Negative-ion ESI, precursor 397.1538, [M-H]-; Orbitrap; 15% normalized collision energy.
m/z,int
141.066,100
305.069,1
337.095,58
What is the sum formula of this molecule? C19H27ClN2O5. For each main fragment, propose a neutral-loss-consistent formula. 337.095 C16H18ClN2O4-, 141.066 C6H9N2O2-. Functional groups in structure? ester; amide; methoxy; carbamate; benzene ring; aryl chloride. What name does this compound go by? (S,S)-Valifenalate. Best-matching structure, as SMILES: CC(C)C(NC(=O)OC(C)C)C(=O)NC(CC(=O)OC)c1ccc(Cl)cc1.
